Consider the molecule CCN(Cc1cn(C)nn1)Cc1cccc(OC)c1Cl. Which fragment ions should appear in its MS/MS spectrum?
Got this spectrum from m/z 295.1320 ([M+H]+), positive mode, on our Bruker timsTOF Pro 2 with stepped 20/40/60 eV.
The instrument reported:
# MZ	I(rel) %	label
68.050	5	C4H6N+
77.039	6	C6H5+
89.039	10	C7H5+
91.054	10	C7H7+
97.076	17
105.034	44	C7H5O+
111.092	8
125.016	26	C7H6Cl+
155.026	100	C8H8ClO+
200.082	6
212.084	42	C11H15ClNO+
267.127	7
295.132	37	C14H20ClN4O+
CCS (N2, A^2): 165.5
